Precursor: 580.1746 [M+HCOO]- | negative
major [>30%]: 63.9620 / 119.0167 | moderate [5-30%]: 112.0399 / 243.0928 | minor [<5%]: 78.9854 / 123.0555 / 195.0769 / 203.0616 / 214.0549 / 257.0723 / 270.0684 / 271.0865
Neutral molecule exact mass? 535.1764. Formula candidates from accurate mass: C23H29F4N3O5S (0.0 ppm), C15H25F4N9O8 (+0.3 ppm), C24H31ClN5O5P (+2.4 ppm); 221 CHNOPSFCl formulas within 5 ppm. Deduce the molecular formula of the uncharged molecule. C23H29F4N3O5S. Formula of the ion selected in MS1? C24H30F4N3O7S-. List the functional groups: amide, sulfone, ketone, secondary amine, benzene ring, trifluoromethyl, aryl fluoride. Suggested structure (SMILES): CCC(NC(=O)C(CS(=O)(=O)CC1CC1)NC(c1ccc(F)cc1)C(F)(F)F)C(=O)C(=O)NC1CC1. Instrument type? Orbitrap ID-X. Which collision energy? 60% (normalized).
